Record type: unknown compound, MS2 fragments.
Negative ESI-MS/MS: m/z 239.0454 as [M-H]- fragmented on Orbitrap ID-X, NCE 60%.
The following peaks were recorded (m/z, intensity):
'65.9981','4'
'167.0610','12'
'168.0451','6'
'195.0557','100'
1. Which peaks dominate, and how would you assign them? 195.0557 C12H7N2O-, 167.0610 C11H7N2-
2. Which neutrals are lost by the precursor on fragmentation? CO2 (carbon dioxide) to 195.0557
3. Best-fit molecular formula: C13H8N2O3
4. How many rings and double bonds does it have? 11
5. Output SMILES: O=C(O)c1c[nH]c2c(ccc3cccnc32)c1=O
6. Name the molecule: 1,4-DPCA
